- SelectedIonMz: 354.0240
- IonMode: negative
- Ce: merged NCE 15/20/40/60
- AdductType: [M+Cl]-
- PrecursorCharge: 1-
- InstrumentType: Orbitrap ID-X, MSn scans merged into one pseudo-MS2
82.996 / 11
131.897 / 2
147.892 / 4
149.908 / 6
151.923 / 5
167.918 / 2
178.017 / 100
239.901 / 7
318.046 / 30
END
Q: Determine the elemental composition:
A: C15H14ClN3OS
Q: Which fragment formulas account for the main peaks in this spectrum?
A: 318.046 C15H13ClN3OS-, 178.017 C8H5ClN3-, 82.996 C4H3S-
Q: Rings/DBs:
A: 10
Q: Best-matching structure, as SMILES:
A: OC(CCNc1ncnc2ccc(Cl)cc12)c1ccsc1
